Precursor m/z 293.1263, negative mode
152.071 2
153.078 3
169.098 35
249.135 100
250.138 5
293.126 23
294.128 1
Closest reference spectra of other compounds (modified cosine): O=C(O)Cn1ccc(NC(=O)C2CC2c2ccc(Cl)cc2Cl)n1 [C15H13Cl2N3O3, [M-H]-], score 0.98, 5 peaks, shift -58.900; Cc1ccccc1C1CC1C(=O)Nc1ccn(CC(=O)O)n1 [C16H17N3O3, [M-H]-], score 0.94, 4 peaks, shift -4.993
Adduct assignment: [M-H]-
State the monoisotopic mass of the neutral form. 294.1328
Neutral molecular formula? C13H18N4O4
Losses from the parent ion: CO2 (carbon dioxide) to 249.135
Assigned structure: O=C(O)Cn1ccc(NC(=O)CN2CCCCCC2=O)n1
Which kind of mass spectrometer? Bruker timsTOF Pro 2
Collision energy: 20 eV
CCS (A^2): 165.8
